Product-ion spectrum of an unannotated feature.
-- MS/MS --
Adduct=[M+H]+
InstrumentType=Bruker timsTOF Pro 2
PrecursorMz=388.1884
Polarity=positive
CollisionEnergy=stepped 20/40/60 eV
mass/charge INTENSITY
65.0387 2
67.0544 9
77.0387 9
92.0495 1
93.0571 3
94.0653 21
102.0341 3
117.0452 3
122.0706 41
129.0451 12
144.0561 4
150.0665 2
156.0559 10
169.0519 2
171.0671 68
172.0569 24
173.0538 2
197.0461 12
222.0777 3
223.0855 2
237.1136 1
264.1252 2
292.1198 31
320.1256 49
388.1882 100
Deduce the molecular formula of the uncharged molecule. C21H21N7O
Structure, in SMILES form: c1cnc2ccc(-c3noc(C4CCc5nnn(C6CCCC6)c5C4)n3)cc2n1
